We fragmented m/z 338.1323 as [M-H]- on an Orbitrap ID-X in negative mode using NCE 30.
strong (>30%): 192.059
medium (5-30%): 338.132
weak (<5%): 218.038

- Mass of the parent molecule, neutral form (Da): 339.1405
- Predicted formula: C19H21N3OS
- Best-matching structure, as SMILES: CCC(C(=O)NCCc1ncc(-c2cccs2)[nH]1)c1ccccc1
